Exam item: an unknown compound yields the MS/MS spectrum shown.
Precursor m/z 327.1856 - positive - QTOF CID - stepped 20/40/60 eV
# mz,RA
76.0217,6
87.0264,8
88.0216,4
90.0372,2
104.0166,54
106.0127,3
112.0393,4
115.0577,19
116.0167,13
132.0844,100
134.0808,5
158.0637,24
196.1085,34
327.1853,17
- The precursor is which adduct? [M+H]+
- Molecule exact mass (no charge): 326.1776
- Which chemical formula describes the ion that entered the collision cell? C15H27N4O2S+
- What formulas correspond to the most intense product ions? 196.1085 C9H14N3O2+; 158.0637 C7H12NOS+; 132.0844 C6H14NS+; 115.0577 C6H11S+; 104.0166 C3H6NOS+
- Which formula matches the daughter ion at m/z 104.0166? C3H6NOS+
- From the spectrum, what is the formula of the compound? C15H26N4O2S
- Can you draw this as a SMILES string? CC(C)c1noc(CCCNC(=O)N2CCSCCC2C)n1
